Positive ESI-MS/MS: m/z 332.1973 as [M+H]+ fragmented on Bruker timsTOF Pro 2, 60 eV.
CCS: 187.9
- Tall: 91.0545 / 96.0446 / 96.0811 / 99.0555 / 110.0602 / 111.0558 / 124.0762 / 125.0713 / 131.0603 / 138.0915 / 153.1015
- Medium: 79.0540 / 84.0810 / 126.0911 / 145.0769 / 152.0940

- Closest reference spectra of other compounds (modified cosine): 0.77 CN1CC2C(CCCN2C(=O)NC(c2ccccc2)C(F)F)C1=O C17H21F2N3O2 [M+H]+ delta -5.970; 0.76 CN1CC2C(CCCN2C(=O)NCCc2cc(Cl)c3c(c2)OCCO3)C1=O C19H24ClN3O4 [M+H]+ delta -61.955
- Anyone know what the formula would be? C18H25N3O3
- Fragmentation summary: 131.0603 C8H7N2+; 111.0558 C5H7N2O+; 96.0811 C6H10N+
- Give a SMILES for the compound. Cc1cccc(OCCNC(=O)N2CCCC3C(=O)N(C)CC32)c1
- Name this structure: (4aR,7aS)-6-methyl-N-[2-(3-methylphenoxy)ethyl]-5-oxo-octahydro-1H-pyrrolo[3,4-b]pyridine-1-carboxamide
